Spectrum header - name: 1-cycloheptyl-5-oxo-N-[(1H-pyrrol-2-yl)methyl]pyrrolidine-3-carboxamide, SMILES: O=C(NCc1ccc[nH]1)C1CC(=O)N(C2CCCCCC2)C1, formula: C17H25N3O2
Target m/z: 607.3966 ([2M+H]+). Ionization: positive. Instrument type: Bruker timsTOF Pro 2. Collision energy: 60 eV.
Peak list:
high, 30-100%: [80.050 129.067]
mid, 5-30%: [112.040 126.127 225.160]
low, 0-5%: [100.041 174.126]
